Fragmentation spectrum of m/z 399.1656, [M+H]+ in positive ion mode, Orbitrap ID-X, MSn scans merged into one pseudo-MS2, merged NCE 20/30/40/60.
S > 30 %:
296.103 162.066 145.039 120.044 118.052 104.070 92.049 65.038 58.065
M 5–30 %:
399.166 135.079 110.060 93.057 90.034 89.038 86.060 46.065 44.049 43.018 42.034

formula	C20H22N4O5
smiles	CN(C)C(=O)COC(=O)Cc1ccc(OC(=O)c2ccc(N=C(N)N)cc2)cc1
name	Camostat Mesilate
